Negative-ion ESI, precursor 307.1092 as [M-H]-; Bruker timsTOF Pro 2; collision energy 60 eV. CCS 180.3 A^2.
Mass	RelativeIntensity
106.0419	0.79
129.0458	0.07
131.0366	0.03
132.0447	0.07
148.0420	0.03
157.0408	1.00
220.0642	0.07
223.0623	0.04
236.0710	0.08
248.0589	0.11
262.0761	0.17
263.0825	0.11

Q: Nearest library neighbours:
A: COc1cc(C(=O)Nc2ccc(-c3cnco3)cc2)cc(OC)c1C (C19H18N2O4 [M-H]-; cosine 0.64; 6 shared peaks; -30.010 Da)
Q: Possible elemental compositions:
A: C18H16N2O3 (+1.2 ppm), C13H19F3N2OS (-1.8 ppm), C12H22Cl2N4O (-1.9 ppm), C10H20N4O5S (+3.4 ppm); 45 CHNOPSFCl formulas within 10 ppm
Q: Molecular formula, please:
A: C18H16N2O3
Q: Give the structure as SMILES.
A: c1cc(-c2cnco2)ccc1NC(=O)c1ccc(C)c(OC)c1
